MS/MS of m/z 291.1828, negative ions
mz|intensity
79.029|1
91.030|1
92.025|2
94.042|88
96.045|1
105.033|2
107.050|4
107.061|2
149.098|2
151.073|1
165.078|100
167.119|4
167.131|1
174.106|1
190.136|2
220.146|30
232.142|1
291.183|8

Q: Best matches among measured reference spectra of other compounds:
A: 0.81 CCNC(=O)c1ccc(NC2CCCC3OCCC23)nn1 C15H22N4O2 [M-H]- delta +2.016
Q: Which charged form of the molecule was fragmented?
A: [M-H]-
Q: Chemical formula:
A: C15H24N4O2
Q: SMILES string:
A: CCNC(=O)c1ccc(NCC2CCOC2C(C)C)nn1
Q: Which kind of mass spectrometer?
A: Bruker timsTOF Pro 2
Q: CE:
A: 40 eV
Q: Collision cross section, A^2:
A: 179.9
